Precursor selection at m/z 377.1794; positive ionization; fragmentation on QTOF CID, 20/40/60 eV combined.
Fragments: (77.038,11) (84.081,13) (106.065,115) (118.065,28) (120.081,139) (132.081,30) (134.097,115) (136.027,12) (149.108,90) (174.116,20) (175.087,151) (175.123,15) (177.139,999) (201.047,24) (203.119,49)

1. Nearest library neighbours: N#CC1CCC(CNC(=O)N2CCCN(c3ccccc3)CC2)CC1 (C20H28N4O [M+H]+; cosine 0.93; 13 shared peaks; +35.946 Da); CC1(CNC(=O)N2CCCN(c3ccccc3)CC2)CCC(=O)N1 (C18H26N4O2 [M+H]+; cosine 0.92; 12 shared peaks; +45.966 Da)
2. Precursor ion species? [M+H]+
3. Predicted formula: C19H22F2N4O2
4. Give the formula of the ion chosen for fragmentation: C19H23F2N4O2+
5. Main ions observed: 175.087 C10H11N2O+, 149.108 C9H13N2+, 134.097 C9H12N+, 120.081 C8H10N+, 106.065 C7H8N+
6. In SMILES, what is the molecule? O=C(Nc1cccnc1OCC(F)F)N1CCCN(c2ccccc2)CC1
